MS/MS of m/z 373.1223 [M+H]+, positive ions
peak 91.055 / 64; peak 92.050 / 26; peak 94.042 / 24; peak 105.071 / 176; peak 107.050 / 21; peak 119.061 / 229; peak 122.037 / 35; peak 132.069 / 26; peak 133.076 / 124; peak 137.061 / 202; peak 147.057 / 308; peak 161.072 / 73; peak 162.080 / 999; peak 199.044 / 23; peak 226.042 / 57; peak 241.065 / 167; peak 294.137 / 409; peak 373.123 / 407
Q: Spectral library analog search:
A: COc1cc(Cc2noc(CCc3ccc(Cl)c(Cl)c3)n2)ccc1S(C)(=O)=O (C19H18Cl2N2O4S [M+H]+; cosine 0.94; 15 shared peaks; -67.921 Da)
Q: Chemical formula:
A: C19H20N2O4S
Q: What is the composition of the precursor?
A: C19H21N2O4S+
Q: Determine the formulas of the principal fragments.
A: 294.137 C18H18N2O2+; 162.080 C9H10N2O+; 161.072 C9H9N2O+; 105.071 C8H9+; 91.055 C7H7+
Q: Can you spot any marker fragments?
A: 91.055 = benzyl/tropylium
Q: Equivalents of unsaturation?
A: 11
Q: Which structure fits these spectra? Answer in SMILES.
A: COc1cc(Cc2noc(CCc3ccccc3)n2)ccc1S(C)(=O)=O
Q: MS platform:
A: Bruker timsTOF Pro 2
Q: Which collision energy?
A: 20/40/60 eV combined
Q: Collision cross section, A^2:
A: 179.8
